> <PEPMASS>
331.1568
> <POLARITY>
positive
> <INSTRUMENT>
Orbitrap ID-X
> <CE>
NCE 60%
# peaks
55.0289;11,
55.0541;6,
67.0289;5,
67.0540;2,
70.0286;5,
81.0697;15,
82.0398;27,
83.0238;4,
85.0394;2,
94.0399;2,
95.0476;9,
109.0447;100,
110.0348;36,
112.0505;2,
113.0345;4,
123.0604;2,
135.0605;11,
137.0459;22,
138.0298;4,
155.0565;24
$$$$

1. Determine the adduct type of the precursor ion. [M+H]+
2. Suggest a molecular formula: C17H19FN4O2
3. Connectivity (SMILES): O=C(NO)c1cnc(NC2(c3cccc(F)c3)CCCCC2)nc1
